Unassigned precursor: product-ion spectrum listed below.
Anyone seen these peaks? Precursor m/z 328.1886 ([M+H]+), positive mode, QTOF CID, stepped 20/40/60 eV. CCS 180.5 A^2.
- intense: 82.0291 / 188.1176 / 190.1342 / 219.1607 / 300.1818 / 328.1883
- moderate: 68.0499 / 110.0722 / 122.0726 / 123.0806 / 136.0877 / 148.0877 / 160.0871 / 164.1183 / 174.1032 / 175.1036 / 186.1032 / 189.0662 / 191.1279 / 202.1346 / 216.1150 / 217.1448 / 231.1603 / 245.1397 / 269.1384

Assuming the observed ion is [M+H]+, M is 328.1886 - 1.0073 = 327.1813 Da.
Q: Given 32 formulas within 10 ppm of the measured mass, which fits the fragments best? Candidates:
C16H21N7O +1.7 ppm, 97%
C13H22FN7O2 -1.8 ppm, 86%
C15H25N3O5 +5.8 ppm, 77%
C9H26N7O4P +9.0 ppm, 71%
C16H26FN3OS +10.0 ppm, 95%
Fragments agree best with C16H21N7O, which has 10 rings plus double bonds and a +1.7 ppm error.
Can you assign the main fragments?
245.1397 C13H17N4O+, loss of C3H5N3
219.1607 C12H19N4+, loss of C4H3N3O
190.1342 C11H16N3+, loss of C5H6N4O
188.1176 C11H14N3+, loss of C5H8N4O
136.0877 C7H10N3+, loss of C9H12N4O
Verdict: Cn1nncc1C(=O)N1CC(c2nc(C3CC3)n[nH]2)C(C2CC2)C1 (formula C16H21N7O).
